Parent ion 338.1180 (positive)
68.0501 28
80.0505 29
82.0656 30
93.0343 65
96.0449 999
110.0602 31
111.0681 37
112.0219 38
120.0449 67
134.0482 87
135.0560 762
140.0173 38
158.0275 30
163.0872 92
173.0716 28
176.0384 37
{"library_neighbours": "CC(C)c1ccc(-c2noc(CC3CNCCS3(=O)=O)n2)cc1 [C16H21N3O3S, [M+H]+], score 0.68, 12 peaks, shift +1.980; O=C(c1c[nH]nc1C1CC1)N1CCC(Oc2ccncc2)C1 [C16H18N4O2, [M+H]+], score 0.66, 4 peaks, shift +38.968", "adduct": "[M+H]+", "formula": "C15H19N3O4S", "precursor_ion": "C15H20N3O4S+", "fragments": "163.0872 C9H11N2O+; 135.0560 C7H7N2O+; 134.0482 C7H6N2O+; 93.0343 C6H5O+", "smiles": "CCOc1ccccc1-c1noc(CC2CNCCS2(=O)=O)n1", "instrument": "Bruker timsTOF Pro 2", "collision_energy": "40 eV"}
